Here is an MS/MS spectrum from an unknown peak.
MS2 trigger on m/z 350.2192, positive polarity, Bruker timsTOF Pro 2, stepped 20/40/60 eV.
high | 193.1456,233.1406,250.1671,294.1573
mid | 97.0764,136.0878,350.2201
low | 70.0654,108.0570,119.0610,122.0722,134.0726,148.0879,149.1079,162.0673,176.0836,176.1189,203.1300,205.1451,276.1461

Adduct [M+H]+ -> M = 350.2192 - 1.0073 = 349.2119 Da
Accurate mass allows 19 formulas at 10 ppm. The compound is C17H27N5O3 (+1.5 ppm, 7 rings plus double bonds).
Here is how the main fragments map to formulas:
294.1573 C13H20N5O3+, loss of butene (C4H8)
250.1671 C12H20N5O+, loss of C5H8O2 (Boc group as isobutene + CO2)
233.1406 C12H17N4O+, loss of C5H11NO2
203.1300 C11H15N4+, loss of C6H13NO3
193.1456 C10H17N4+, loss of C7H11NO3
136.0878 C7H10N3+, loss of C10H18N2O3
97.0764 C5H9N2+, loss of C12H19N3O3
In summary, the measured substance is O(C(=O)NCC(=O)Nc1ccc(N2CCN(C)CC2)cn1)C(C)(C)C, of composition C17H27N5O3.
